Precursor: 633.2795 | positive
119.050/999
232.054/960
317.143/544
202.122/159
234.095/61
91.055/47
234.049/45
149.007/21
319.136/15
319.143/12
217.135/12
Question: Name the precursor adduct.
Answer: [2M+H]+
Question: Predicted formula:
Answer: C16H20N4OS
Question: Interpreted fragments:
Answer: 317.143 C16H21N4OS+; 232.054 C11H10N3OS+; 119.050 C8H7O+
Question: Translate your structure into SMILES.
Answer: Cc1nsc(NCc2cccc(C(=O)N3CCCCC3)c2)n1
Question: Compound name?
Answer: 3-methyl-N-{[3-(piperidine-1-carbonyl)phenyl]methyl}-1,2,4-thiadiazol-5-amine
Question: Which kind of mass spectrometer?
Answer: Bruker timsTOF Pro 2
Question: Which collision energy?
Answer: 60 eV
Question: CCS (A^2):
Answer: 230.8
